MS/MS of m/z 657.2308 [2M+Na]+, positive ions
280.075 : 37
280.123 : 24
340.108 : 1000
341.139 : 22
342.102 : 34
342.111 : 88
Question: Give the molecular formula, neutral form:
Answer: C16H19N3O2S
Question: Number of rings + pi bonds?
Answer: 9
Question: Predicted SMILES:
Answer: COC(=O)C1CCCCN1Cc1csc(-c2ccccn2)n1
Question: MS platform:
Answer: Bruker timsTOF Pro 2
Question: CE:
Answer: stepped 20/40/60 eV
